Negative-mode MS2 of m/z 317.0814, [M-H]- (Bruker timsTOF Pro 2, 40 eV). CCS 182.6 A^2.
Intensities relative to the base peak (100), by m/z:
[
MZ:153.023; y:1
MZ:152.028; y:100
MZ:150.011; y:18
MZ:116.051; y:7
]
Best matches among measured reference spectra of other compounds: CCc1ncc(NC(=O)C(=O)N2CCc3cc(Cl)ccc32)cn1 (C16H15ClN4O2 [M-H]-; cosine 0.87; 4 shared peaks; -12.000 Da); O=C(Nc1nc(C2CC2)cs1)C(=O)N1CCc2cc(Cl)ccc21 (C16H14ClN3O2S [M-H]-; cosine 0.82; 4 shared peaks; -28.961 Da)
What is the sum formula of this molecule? C15H15ClN4O2
Which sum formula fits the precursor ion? C15H14ClN4O2-
Structure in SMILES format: Cc1cc(NC(=O)C(=O)N2CCc3cc(Cl)ccc32)nn1C
